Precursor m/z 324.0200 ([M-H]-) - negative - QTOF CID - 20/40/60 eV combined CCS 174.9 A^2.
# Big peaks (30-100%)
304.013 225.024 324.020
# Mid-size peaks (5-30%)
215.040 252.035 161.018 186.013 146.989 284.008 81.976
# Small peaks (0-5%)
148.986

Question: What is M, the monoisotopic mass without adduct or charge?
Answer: 325.0267
Question: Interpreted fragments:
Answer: 304.013 C12H7FN5S2-; 284.008 C12H6N5S2-; 161.018 C8H5N2S-; 81.976 C3NS-
Question: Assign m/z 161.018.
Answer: C8H5N2S-
Question: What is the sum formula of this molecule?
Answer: C12H9F2N5S2
Question: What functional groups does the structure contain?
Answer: aniline nitrogen; pyridine; thiazole
Question: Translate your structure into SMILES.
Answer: FC(F)c1nnc(NCc2csc(-c3ccccn3)n2)s1
Question: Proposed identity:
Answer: 5-(difluoromethyl)-N-{[2-(pyridin-2-yl)-1,3-thiazol-4-yl]methyl}-1,3,4-thiadiazol-2-amine
